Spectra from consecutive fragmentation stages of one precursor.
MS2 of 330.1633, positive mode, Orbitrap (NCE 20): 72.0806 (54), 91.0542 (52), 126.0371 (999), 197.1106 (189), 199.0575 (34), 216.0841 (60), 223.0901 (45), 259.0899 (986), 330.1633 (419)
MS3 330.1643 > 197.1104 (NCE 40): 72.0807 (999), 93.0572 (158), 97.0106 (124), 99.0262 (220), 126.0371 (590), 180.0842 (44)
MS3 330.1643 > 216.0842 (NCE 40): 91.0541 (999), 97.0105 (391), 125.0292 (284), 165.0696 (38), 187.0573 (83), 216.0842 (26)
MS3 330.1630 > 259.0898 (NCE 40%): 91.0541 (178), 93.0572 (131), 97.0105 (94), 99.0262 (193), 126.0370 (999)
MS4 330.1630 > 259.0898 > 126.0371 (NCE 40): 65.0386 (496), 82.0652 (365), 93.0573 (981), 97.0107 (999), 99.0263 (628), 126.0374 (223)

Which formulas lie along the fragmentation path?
C18H24N3OS+ -(C8H7NO)-> C10H17N2S+
C18H24N3OS+ -(C4H9N)-> C14H15N2OS+ -(C8H7NO)-> C6H8NS+
{"adduct": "[M+H]+", "formula": "C18H23N3OS", "smiles": "O=C(NCc1ccccc1)NCC(c1ccsc1)N1CCCC1"}
